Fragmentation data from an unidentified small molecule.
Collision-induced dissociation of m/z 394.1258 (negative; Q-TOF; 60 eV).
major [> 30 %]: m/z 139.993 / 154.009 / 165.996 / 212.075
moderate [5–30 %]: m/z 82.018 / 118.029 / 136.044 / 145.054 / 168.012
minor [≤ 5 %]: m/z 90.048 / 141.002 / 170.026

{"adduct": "[M+HCOO]-", "formula": "C14H21F2N3O3S", "smiles": "CC(C)N(C)S(=O)(=O)c1ccc(CNC(=O)NCC(F)F)cc1"}
